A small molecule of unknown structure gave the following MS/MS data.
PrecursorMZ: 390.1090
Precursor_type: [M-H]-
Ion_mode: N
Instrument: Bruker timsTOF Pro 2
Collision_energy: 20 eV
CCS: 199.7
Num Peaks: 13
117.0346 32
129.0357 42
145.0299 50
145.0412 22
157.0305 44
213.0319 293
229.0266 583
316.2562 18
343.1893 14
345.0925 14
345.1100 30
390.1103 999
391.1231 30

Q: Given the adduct [M-H]-, what is the neutral mass? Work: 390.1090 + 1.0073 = 391.1163 Da.
Within 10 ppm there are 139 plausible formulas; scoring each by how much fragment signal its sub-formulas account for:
C11H15F2N9O5 -0.4 ppm, 95%
C21H17N3O5 -1.4 ppm, 95%
C14H14FN9O4 +2.6 ppm, 95%
C12H19F2N9S2 -2.6 ppm, 95%
Parsimony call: C21H17N3O5 (-1.4 ppm, RDBE 15) beats C11H15F2N9O5, which covers the fragments equally but needs more heteroatom kinds.
Major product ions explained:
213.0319 C11H5N2O3-, loss of C10H11NO2
157.0305 C10H5O2-, loss of C11H11N3O3
145.0299 C9H5O2-, loss of C12H11N3O3
129.0357 C9H5O-, loss of C12H11N3O4
117.0346 C8H5O-, loss of C13H11N3O4
Structural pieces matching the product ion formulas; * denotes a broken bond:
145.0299 *c1cc2ccccc2oc1=O
117.0346 *CCOc1ccc(*)cc1
Identified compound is 2-oxo-N-[4-(4-propoxyphenyl)-1,2,5-oxadiazol-3-yl]-2H-chromene-3-carboxamide; C21H17N3O5; CCCOc1ccc(-c2nonc2NC(=O)c2cc3ccccc3oc2=O)cc1
